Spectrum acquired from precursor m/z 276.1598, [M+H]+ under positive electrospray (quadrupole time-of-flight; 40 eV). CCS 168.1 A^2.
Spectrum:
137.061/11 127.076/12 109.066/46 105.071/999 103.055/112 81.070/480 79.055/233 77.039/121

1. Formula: C16H21NO3
2. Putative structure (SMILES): O=C(O)C1CCC(C(=O)NCCc2ccccc2)CC1
